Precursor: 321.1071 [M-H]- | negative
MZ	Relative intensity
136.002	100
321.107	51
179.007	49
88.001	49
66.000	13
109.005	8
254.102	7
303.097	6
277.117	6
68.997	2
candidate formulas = C14H21F2O4P (-0.5 ppm), C13H17F3N2O4 (+1.0 ppm), C24H15F (-4.4 ppm), C21H16F2O (-7.9 ppm); 58 CHNOPSFCl formulas within 10 ppm
formula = C13H17F3N2O4
fragments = 303.097 C13H14F3N2O3-, 179.007 C5H2F3N2O2-, 136.002 C4HF3NO-
neutral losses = H2O (water) to 303.097
smiles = CC(C)CC(CNC(=O)c1ncoc1C(F)(F)F)CC(=O)O
name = (3S)-5-methyl-3-({[5-(trifluoromethyl)-1,3-oxazol-4-yl]formamido}methyl)hexanoic acid
instrument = Bruker timsTOF Pro 2
collision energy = stepped 20/40/60 eV
ccs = 172.8
